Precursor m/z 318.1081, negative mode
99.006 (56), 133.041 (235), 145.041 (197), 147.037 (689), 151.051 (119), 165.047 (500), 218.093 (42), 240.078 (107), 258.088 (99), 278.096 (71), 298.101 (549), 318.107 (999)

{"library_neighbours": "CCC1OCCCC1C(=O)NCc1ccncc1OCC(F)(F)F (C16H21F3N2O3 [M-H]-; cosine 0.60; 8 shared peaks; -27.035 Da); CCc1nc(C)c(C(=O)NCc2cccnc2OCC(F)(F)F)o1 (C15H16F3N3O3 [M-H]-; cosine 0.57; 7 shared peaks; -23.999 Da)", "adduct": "[M-H]-", "formula": "C13H16F3N3O3", "fragments": "298.101 C13H14F2N3O3-, 165.047 C8H6FN2O-, 133.041 C7H5N2O-", "neutral_losses": "FH (hydrogen fluoride) to 298.101", "rdbe": "6", "smiles": "O=C(NCc1cccnc1OCC(F)(F)F)C1CC(O)CN1", "instrument": "Bruker timsTOF Pro 2", "collision_energy": "20 eV", "ccs": "172.4"}
